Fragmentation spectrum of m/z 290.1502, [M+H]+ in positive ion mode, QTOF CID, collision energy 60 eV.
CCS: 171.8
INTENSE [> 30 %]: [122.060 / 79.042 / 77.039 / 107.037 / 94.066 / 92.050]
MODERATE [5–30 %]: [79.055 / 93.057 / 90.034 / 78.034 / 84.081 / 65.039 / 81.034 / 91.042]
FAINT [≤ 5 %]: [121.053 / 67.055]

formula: C15H19N3O3
smiles: COc1cccc(CC(=O)N2CCN(C3CC3)C(=O)C2)n1
